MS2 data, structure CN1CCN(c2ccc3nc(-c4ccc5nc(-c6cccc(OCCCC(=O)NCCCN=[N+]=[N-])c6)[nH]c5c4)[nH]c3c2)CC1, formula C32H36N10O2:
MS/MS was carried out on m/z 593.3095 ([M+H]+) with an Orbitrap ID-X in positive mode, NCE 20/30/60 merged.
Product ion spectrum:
m/z,Abund,label
56.049,412,C3H6N+
70.065,105,C4H8N+
72.080,80,C4H10N+
86.060,122,C4H8NO+
131.060,100,
141.102,109,
326.116,82,
354.136,167,C21H16N5O+
366.135,125,C22H16N5O+
368.151,300,C22H18N5O+
396.207,379,
425.208,554,C25H25N6O+
437.208,89,C26H25N6O+
465.236,99,
510.260,1000,C29H32N7O2+
565.305,91,
593.310,446,C32H37N10O2+
